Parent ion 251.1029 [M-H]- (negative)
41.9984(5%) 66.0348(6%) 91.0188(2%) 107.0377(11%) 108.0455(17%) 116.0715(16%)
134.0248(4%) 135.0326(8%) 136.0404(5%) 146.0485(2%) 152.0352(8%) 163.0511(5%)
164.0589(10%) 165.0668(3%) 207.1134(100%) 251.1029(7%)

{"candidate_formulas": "C7H17ClN6O2 (+0.1 ppm), C13H17FN2S (+2.1 ppm), C12H16N2O4 (-3.3 ppm), C12H19ClF2O (+3.7 ppm), C11H19F2O2P (+4.4 ppm); 6 CHNOPSFCl formulas within 5 ppm", "formula": "C12H16N2O4", "neutral_losses": "CO2 (carbon dioxide) to 207.1134", "diagnostic_ions": "41.9984 = cyanate", "smiles": "CCCN(CC(=O)O)C(=O)c1ccc(C)[nH]c1=O", "instrument": "Orbitrap ID-X, MSn scans merged into one pseudo-MS2", "collision_energy": "stepped or merged NCE 20/30/40/60"}
